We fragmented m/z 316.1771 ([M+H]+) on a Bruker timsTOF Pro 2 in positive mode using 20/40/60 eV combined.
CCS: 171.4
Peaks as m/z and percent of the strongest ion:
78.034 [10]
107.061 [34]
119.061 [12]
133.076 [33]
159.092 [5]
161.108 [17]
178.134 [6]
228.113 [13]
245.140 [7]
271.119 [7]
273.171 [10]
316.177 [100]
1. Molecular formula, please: C16H21N5O2
2. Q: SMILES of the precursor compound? CCn1c(=O)cc(N2CCC(CNc3ccccn3)C2)[nH]c1=O
